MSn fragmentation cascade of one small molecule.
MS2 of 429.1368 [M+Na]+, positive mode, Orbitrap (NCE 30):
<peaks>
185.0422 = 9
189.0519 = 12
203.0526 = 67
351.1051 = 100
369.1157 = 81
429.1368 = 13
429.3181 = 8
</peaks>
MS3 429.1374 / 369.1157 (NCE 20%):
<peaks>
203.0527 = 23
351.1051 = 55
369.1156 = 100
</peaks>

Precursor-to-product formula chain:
C17H26NaO11+, minus C2H4O2 gives C15H22NaO9+
Question: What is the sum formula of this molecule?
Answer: C17H26O11
Question: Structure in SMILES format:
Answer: C1(CO)OC(OC2OC=CC3(O)C(O)CC(C)(OC(C)=O)C23)C(O)C(O)C1O
Question: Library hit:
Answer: 8-O-Acetylharpagide
Question: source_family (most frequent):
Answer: Lamiaceae
